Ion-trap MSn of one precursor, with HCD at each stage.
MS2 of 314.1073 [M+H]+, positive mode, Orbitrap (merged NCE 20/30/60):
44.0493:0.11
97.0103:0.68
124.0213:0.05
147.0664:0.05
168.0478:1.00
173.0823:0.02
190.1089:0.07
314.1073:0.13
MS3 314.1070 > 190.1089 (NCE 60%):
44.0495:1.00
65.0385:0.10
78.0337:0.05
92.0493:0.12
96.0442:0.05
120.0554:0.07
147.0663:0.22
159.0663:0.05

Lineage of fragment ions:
C15H16N5OS+ -(C6H4OS)-> C9H12N5+
formula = C15H15N5OS
smiles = n1ccncc1-c1ccn(CCNC(=O)Cc2ccsc2)n1
